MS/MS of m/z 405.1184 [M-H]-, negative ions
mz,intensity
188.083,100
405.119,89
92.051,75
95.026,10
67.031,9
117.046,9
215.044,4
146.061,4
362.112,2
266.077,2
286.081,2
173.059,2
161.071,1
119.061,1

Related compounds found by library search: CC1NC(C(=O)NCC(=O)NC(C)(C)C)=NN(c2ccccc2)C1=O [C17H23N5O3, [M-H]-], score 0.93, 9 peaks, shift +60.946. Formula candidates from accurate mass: C19H17F3N4O3 (+1.0 ppm), C22H19FN4OS (-1.7 ppm), C19H20ClF5N2 (+5.3 ppm), C23H28Cl2S (-7.9 ppm); 179 CHNOPSFCl formulas within 10 ppm. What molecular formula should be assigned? C19H17F3N4O3. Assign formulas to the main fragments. 188.083 C10H10N3O-, 92.051 C6H6N-, 67.031 C3H3N2-. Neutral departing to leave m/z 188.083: C9H6F3NO2. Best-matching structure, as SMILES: CC1NC(C(=O)Nc2cccc(OCC(F)(F)F)c2)=NN(c2ccccc2)C1=O. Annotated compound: 5-methyl-6-oxo-1-phenyl-N-[3-(2,2,2-trifluoroethoxy)phenyl]-1,4,5,6-tetrahydro-1,2,4-triazine-3-carboxamide. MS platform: Bruker timsTOF Pro 2. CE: stepped 20/40/60 eV. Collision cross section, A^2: 200.1.
